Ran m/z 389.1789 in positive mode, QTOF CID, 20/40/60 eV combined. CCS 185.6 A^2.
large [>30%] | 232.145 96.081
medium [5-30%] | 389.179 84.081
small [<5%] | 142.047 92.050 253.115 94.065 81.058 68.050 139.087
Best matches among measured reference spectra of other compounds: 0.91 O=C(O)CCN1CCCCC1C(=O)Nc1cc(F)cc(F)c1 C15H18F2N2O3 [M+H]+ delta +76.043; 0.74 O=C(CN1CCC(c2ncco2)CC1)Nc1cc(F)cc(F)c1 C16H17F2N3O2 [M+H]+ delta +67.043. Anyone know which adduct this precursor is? [M+H]+. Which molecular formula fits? C20H22F2N4O2. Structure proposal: O=C(CN1CCCCC1C(=O)Nc1cc(F)cc(F)c1)NCc1cccnc1.
